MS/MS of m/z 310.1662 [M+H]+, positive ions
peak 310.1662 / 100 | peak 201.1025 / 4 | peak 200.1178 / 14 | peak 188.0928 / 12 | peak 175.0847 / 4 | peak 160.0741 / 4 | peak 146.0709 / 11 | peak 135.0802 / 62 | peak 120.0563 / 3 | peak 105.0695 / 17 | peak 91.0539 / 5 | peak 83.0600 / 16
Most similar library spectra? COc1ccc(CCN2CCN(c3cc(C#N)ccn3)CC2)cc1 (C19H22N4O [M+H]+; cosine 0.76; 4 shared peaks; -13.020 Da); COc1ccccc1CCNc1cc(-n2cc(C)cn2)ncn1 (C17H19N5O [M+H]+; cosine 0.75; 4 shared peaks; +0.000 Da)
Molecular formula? C17H19N5O
Precursor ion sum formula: C17H20N5O+
Telltale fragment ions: 91.0539 = benzyl/tropylium
Substructures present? methoxy; benzene ring; imidazole; pyrimidine
Proposed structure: c1c(CCNc2cc(-n3ccnc3C)ncn2)cccc1OC
State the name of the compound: N-[2-(3-methoxyphenyl)ethyl]-6-(2-methyl-1H-imidazol-1-yl)pyrimidin-4-amine
Instrument: Orbitrap ID-X
Energy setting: stepped or merged NCE 20/45/60
